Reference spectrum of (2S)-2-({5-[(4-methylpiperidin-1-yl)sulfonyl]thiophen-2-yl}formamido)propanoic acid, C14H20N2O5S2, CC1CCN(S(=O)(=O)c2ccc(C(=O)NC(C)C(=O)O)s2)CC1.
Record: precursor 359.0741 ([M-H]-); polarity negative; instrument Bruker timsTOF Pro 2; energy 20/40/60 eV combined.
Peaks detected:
63.9630[5] = O2S-
64.9713[2] = HO2S-
80.9811[15] = C4HS-
97.9840[2]
107.9678[6] = C5OS-
109.0119[5]
114.0202[16] = C4H4NO3-
152.0177[55] = C7H6NOS-
162.0598[41] = C6H12NO2S-
244.0473[100] = C10H14NO2S2-
315.0837[2] = C13H19N2O3S2-
359.0741[61] = C14H19N2O5S2-
Ion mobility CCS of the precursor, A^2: 190.9
